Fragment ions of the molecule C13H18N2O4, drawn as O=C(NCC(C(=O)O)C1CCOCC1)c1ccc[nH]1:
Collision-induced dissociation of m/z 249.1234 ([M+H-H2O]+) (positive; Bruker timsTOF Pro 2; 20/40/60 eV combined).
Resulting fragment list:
66.034 : 2 | 83.050 : 3 | 94.029 : 100 | 95.050 : 14 | 123.057 : 8 | 139.076 : 6 | 156.102 : 4
Collision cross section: 161.2
